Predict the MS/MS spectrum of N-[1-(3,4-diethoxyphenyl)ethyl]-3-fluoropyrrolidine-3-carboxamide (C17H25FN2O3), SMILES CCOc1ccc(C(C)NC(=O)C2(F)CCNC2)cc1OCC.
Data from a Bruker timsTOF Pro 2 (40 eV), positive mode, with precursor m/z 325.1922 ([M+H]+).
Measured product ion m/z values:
M/Z  Height
91.055  20
109.066  4
119.050  22
137.060  100
165.091  83
193.123  19
CCS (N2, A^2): 191.0
